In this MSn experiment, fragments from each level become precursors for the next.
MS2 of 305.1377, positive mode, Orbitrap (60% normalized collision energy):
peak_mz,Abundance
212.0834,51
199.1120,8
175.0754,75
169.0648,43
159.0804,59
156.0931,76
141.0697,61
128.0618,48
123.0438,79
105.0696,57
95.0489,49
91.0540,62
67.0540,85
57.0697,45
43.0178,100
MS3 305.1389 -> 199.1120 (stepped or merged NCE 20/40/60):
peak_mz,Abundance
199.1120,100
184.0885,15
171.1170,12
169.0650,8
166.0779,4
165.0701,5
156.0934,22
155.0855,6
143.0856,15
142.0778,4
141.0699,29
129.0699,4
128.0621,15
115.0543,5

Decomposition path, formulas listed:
C17H21O5+ -(C3H6O4)-> C14H15O+
Q: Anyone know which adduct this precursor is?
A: [M+H]+
Q: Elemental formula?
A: C17H20O5
Q: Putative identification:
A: 1,10-Epoxydecompositin
Q: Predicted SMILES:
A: CC(=O)OC1c2c(C)coc2C(=O)C23OC2CCC(C)C13C
Q: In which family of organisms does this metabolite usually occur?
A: Asteraceae
